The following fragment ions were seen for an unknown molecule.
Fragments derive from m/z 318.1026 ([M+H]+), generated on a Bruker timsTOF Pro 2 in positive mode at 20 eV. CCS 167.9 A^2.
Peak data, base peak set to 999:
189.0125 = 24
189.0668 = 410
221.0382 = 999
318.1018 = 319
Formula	C14H15N5O2S
Smiles	CCn1cnnc1SCc1cn2cccc(C(=O)OC)c2n1
